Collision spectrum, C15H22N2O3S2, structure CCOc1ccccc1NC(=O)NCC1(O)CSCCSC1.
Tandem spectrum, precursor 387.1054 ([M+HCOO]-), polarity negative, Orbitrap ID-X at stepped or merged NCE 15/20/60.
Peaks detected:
LARGE, > 30 %: 204.0148 [C7H10NO2S2-] 341.0990 [C15H21N2O3S2-]
MEDIUM, 5–30 %: 41.9980 [CNO-] 44.9977 108.0448 [C6H6NO-] 58.9955 [C2H3S-]
SMALL, ≤ 5 %: 107.0370 [C6H5NO-]
